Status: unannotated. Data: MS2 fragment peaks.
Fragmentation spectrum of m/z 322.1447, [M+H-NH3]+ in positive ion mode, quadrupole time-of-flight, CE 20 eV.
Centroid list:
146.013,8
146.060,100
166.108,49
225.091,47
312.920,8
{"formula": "C20H22N2O3", "smiles": "O(c1ccc(C(=O)N2CCCC2C(N)=O)cc1)C(C)c1ccccc1"}
